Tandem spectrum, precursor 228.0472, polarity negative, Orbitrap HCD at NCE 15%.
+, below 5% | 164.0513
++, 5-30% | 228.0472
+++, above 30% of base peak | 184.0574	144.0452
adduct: [M-H]-
formula: C10H9F2NO3
fragments: 184.0574 C9H8F2NO-, 144.0452 C9H6NO-
smiles: CC(=O)Nc1ccccc1C(F)(F)C(=O)O
